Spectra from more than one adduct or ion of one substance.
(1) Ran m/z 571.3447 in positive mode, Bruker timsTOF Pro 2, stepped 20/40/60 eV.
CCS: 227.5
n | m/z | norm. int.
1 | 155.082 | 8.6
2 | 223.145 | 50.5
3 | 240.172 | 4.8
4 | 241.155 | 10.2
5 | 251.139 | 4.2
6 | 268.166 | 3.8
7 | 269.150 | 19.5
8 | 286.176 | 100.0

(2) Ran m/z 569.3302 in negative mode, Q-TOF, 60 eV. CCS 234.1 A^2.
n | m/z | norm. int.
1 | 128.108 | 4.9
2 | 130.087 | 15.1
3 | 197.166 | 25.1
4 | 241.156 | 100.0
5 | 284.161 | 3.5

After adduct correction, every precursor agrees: 285.1687 from 571.3447 as [2M+H]+, 285.1687 from 569.3302 as [2M-H]-.
So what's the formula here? C13H23N3O4
Product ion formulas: from the [2M-H]- precursor, 284.161 C13H22N3O4-; 241.156 C12H21N2O3-; 197.166 C11H21N2O-; 130.087 C6H12NO2-; 128.108 C7H14NO-
What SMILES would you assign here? C(NC(=O)C1CCCN(C(N)=O)C1)(C(=O)O)C(C)CC
